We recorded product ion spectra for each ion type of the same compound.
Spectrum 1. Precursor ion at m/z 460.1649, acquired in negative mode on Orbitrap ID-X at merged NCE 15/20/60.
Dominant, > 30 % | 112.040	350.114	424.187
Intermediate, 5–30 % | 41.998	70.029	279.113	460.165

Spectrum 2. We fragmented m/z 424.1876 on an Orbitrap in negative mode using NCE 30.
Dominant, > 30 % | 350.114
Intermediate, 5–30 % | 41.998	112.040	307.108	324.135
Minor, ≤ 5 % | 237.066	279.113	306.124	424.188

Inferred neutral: 425.1955 from 460.1649 as [M+Cl]-; 425.1949 from 424.1876 as [M-H]-
{"formula": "C23H27N3O5", "fragments": "from the [M-H]- precursor, 350.114 C19H16N3O4-; 324.135 C18H18N3O3-; 307.108 C18H15N2O3-; 112.040 C5H6NO2-; 41.998 CNO-", "name": "tert-Butyl (5-(2-(2,6-dioxopiperidin-3-yl)-1-oxoisoindolin-4-yl)pent-4-yn-1-yl)carbamate", "smiles": "CC(C)(C)OC(=O)NCCCC#Cc1cccc2c1CN(C1CCC(=O)NC1=O)C2=O"}
